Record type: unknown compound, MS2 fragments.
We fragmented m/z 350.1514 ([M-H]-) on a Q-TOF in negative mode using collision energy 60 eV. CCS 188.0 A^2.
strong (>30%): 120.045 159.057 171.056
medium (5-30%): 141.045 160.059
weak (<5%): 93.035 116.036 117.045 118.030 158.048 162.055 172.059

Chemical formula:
C20H21N3O3
Groups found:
amide, methoxy, benzene ring, pyrimidine
Structural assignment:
COc1ccc(CNC(=O)CCCc2nc3ccccc3c(=O)[nH]2)cc1
